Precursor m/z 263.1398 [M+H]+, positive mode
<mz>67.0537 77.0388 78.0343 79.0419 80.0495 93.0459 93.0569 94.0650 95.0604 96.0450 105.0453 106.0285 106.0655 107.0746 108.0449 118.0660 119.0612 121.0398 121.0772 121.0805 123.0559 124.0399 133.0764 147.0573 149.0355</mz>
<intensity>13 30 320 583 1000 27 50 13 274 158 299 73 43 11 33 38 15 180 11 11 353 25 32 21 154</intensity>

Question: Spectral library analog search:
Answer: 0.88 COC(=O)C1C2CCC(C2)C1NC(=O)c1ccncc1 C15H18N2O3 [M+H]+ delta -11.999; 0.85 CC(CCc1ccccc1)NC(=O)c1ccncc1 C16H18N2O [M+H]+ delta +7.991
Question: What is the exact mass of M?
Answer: 262.1317
Question: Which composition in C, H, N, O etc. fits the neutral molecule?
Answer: C14H18N2O3
Question: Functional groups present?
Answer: carboxylic acid; amide; pyridine
Question: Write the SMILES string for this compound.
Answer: O=C(NC1CCCCCC1C(=O)O)c1ccncc1
Question: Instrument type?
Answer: Bruker timsTOF Pro 2
Question: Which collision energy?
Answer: 60 eV
Question: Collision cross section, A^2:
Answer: 167.8
